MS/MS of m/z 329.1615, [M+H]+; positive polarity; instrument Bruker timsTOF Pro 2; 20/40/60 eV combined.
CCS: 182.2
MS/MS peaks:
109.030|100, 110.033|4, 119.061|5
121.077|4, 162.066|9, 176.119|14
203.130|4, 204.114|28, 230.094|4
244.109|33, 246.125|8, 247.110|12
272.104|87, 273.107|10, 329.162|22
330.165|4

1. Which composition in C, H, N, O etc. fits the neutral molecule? C17H20N4O3
2. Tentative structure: Cc1ccoc1C(=O)NC1CC(=O)N(C2CC2)C1c1ccnn1C
